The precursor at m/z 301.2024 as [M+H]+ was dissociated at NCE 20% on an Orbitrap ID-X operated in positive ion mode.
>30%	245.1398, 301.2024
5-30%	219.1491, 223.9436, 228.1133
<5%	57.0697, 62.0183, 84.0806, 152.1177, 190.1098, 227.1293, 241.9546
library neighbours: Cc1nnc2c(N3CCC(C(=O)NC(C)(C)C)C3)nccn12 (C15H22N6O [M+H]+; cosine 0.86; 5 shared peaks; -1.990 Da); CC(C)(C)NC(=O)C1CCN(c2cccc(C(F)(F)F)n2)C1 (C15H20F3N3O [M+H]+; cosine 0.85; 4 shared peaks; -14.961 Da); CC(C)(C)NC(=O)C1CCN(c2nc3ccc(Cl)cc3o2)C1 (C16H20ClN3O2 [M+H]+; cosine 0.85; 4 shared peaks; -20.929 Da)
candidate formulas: C17H24N4O (+0.4 ppm), C9H26ClFN8 (-0.6 ppm), C17H32S2 (+1.9 ppm), C14H25FN4O2 (-3.4 ppm), C16H28O5 (+4.8 ppm); 6 CHNOPSFCl formulas within 5 ppm
formula: C17H24N4O
fragments: 245.1398 C13H17N4O+; 228.1133 C13H14N3O+
smiles: Cc1cc(C)c(C#N)c(N2CCC(C(=O)NC(C)(C)C)C2)n1
